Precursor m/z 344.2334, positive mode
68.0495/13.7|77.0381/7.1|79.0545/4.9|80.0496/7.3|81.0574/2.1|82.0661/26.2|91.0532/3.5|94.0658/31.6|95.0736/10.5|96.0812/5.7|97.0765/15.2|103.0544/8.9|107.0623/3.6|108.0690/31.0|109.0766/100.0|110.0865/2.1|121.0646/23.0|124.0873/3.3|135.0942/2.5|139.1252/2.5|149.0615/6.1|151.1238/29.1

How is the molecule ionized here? [M+H]+
Neutral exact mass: 343.2260
Which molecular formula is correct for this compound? C20H29N3O2
Main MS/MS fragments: 109.0766 C6H9N2+; 108.0690 C6H8N2+; 94.0658 C6H8N+
Informative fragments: 77.0381 = phenyl
Any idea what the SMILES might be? CCCn1nc(C)c(CNC2CCOc3ccc(OCC)cc32)c1C
Instrument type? Bruker timsTOF Pro 2
Energy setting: 60 eV
CCS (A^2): 177.2
